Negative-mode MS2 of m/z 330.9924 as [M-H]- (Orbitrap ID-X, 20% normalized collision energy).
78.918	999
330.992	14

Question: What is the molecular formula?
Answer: C11H13BrN2O5
Question: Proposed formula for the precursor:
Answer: C11H12BrN2O5-
Question: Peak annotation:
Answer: 78.918 Br-
Question: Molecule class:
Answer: Pyrimidine 2-deoxyribonucleosides
Question: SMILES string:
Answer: O=c1[nH]c(=O)n(C2CC(O)C(CO)O2)cc1C=CBr
Question: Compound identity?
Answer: Brivudine
